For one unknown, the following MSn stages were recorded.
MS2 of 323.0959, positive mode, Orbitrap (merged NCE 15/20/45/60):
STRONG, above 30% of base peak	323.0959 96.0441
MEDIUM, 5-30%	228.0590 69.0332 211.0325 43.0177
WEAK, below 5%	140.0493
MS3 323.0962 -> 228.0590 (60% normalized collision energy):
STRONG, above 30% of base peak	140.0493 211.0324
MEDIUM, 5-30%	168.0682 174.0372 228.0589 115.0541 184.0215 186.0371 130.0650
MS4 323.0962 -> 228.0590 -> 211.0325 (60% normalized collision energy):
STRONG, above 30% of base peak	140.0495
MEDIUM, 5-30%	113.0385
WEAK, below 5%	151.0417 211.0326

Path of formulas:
C17H15N4OS+ -(C5H5NO)-> C12H10N3S+ -(H3N)-> C12H7N2S+
Adduct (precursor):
[M+H]+
Predicted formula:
C17H14N4OS
Structural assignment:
Cc1ocnc1CNc1ncnc2sc(-c3ccccc3)cc12
